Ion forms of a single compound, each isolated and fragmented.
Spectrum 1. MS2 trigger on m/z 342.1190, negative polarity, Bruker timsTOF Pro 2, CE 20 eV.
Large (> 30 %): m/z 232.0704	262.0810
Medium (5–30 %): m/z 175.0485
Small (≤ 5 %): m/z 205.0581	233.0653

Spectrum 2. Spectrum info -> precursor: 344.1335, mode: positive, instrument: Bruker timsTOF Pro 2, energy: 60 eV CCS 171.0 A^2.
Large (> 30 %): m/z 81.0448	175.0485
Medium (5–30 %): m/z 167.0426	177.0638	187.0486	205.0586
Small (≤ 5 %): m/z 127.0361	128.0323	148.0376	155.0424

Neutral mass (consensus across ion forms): 343.1263 from 342.1190 as [M-H]-, 343.1262 from 344.1335 as [M+H]+
1. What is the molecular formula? C14H16F3N5O2
2. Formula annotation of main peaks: from the [M-H]- precursor, 262.0810 C10H11F3N3O2-, 232.0704 C9H9F3N3O-, 175.0485 C7H6F3N2-
3. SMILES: [nH]1cnc(CN(C)C(=O)Cn2nc(C(F)(F)F)c3c2CCOC3)c1
